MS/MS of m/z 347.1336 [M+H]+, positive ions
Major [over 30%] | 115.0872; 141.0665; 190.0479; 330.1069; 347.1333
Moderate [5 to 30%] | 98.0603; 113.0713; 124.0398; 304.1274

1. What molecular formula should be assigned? C14H17F3N4O3
2. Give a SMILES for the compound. C(NC(=O)N1CCC(C(N)=O)C1)c1cccnc1OCC(F)(F)F
3. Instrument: Bruker timsTOF Pro 2
4. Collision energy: 20 eV
5. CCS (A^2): 172.0
